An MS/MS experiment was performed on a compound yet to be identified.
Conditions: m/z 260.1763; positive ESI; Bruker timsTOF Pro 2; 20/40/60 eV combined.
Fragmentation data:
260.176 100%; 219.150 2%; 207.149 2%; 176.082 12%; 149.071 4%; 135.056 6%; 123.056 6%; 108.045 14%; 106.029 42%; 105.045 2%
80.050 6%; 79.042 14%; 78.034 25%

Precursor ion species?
[M+H]+
Precursor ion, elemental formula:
C15H22N3O+
Key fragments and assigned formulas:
106.029 C6H4NO+; 79.042 C5H5N+; 78.034 C5H4N+
Molecular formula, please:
C15H21N3O
What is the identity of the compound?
N-(2-cyanoethyl)-N-(2-ethylbutyl)pyridine-3-carboxamide
Best-matching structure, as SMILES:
CCC(CC)CN(CCC#N)C(=O)c1cccnc1
